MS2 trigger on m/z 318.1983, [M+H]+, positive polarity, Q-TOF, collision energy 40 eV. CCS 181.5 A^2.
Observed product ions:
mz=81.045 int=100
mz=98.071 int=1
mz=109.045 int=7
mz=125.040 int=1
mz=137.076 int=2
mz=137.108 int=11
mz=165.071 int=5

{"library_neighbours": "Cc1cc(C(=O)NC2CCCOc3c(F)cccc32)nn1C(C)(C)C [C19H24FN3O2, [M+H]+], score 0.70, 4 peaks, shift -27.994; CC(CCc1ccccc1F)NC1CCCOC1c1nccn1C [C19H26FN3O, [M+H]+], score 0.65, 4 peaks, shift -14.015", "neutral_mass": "317.1903", "formula": "C18H24FN3O", "fragments": "165.071 C10H10FO+, 137.108 C8H13N2+, 109.045 C7H6F+, 81.045 C4H5N2+", "groups": "secondary amine, benzene ring, pyrazole, aryl fluoride", "smiles": "CC(C)(C)n1cc(CNC2CCCOc3ccc(F)cc32)cn1", "name": "N-[(1-tert-butyl-1H-pyrazol-4-yl)methyl]-7-fluoro-2,3,4,5-tetrahydro-1-benzoxepin-5-amine"}
